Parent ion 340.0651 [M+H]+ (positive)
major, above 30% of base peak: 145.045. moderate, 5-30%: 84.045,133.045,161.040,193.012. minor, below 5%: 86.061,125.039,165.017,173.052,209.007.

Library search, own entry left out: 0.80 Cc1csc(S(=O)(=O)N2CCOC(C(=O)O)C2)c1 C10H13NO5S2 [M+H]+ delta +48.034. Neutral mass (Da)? 339.0577. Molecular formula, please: C15H14FNO5S. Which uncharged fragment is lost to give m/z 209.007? C5H9NO3. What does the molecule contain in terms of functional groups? carboxylic acid; sulfonamide; benzene ring; morpholine; aryl fluoride. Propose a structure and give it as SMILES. O=C(O)C1CN(S(=O)(=O)c2ccc3ccccc3c2F)CCO1. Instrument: Bruker timsTOF Pro 2. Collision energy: 40 eV. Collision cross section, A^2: 167.6.
